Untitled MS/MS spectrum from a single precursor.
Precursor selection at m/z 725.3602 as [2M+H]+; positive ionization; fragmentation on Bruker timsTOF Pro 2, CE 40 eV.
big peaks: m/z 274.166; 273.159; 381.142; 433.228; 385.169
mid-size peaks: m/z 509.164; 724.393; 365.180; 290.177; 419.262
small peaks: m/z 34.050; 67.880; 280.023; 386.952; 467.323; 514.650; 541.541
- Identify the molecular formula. C20H27ClN2O2
- Predicted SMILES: C1CC(NC(=O)CCc2ccccc2Cl)CN1C(=O)C1CCCCC1
